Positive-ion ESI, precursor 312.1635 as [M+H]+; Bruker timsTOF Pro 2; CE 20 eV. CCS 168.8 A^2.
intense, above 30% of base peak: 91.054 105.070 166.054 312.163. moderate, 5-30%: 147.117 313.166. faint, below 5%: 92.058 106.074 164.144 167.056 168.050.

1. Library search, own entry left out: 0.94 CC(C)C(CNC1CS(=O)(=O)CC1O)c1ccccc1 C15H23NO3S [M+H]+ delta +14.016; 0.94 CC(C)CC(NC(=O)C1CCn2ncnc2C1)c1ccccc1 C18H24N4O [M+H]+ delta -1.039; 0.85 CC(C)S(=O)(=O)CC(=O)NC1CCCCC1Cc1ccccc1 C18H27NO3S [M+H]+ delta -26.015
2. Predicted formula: C16H25NO3S
3. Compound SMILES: CCCS(=O)(=O)CC(=O)NCC(C)(C)Cc1ccccc1
